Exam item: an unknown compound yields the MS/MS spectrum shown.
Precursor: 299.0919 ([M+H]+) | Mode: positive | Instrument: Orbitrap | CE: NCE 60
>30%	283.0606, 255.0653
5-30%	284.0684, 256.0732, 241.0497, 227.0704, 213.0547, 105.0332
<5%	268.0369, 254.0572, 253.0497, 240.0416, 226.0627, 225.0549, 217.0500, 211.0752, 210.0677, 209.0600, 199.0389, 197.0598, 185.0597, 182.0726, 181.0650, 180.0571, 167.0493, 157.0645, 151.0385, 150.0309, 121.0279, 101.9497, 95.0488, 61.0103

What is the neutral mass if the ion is [M+H]+? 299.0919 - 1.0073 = 298.0846 Da.
Tolerance 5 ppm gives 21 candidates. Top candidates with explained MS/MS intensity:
C9H16ClFN4O4 +0.7 ppm, 89%
C8H16FN4O5P +1.3 ppm, 93%
C17H14O5 +1.7 ppm, 97%
C9H15F5O5 +2.2 ppm, 69%
C15H16F2O2S +2.4 ppm, 92%
Result: C17H14O5 explains the most MS/MS signal at +1.7 ppm, RDBE 11.
Fragment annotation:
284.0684 C16H12O5+, loss of a methyl radical (CH3)
283.0606 C16H11O5+, loss of CH4
268.0369 C15H8O5+, loss of C2H7
256.0732 C15H12O4+, loss of C2H3O
255.0653 C15H11O4+, loss of C2H4O
241.0497 C14H9O4+, loss of C3H6O
227.0704 C14H11O3+, loss of C3H4O2
The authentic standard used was 5-Hydroxy-3,7-dimethoxyflavone, C17H14O5, SMILES COc1cc(O)c2c(=O)c(OC)c(-c3ccccc3)oc2c1.
Anyone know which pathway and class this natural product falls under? Shikimates and Phenylpropanoids / Flavonoids
